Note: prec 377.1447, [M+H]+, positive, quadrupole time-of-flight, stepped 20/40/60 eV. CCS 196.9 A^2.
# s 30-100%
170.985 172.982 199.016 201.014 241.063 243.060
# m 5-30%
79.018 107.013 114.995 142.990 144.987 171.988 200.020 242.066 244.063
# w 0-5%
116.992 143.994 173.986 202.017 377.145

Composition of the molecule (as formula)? C17H23ClF2N2O3
Enter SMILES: Clc1cc(C(=O)N2CCNCC2C(F)F)cc(OCC)c1OCCC
